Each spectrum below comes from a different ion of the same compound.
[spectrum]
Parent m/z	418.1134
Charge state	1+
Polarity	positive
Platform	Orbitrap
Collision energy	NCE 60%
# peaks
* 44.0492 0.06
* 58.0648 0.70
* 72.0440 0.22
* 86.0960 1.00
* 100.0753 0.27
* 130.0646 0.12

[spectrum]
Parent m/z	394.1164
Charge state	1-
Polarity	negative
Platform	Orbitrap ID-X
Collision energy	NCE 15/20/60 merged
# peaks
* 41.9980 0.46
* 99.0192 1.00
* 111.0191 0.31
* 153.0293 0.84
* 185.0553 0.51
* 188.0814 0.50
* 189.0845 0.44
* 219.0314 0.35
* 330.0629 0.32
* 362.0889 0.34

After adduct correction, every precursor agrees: 395.1242 from 418.1134 as [M+Na]+, 395.1237 from 394.1164 as [M-H]-.
Which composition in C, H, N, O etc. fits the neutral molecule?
C18H22ClN3O5
Annotate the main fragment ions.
from the [M-H]- precursor, 362.0889 C17H17ClN3O4-, 185.0553 C7H9N2O4-, 153.0293 C6H5N2O3-, 99.0192 C3H3N2O2-, 41.9980 CNO-
Structure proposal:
COC(=O)CCC(NC(=O)NCCc1c[nH]c2ccc(Cl)cc12)C(=O)OC
